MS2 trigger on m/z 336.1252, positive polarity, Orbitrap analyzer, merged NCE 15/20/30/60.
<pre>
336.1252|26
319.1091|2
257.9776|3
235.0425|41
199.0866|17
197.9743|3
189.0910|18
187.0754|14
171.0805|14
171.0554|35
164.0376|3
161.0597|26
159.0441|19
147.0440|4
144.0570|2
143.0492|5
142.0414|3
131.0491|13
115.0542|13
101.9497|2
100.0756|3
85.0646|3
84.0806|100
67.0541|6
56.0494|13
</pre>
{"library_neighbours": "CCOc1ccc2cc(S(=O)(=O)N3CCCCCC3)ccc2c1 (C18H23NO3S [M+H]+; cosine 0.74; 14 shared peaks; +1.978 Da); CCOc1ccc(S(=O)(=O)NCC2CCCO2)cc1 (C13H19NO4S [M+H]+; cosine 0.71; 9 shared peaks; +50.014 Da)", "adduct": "[M+H]+", "formula": "C17H21NO4S", "fragments": "235.0425 C12H11O3S+; 171.0805 C12H11O+; 115.0542 C9H7+; 84.0806 C5H10N+; 56.0494 C3H6N+", "groups": "sulfonamide; benzene ring", "name": "6-ethoxy-N-(oxolan-2-ylmethyl)naphthalene-2-sulfonamide", "smiles": "CCOc1ccc2cc(S(=O)(=O)NCC3CCCO3)ccc2c1"}
